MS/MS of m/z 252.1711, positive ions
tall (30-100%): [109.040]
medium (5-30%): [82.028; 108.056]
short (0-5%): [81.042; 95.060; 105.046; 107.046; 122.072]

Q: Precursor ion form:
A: [M+H-H2O]+
Q: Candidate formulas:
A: C13H23N3O3 (+1.7 ppm), C8H24ClN7O (+4.8 ppm), C13H26ClF2N (+8.2 ppm); 8 CHNOPSFCl formulas within 10 ppm
Q: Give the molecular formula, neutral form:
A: C13H23N3O3
Q: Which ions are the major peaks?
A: 109.040 C5H5N2O+, 108.056 C5H6N3+, 82.028 C4H4NO+
Q: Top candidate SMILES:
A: COCCC(CO)NC(=O)c1cnn(C(C)C)c1C
Q: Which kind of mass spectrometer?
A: Bruker timsTOF Pro 2
Q: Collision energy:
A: 60 eV
Q: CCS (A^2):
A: 157.9
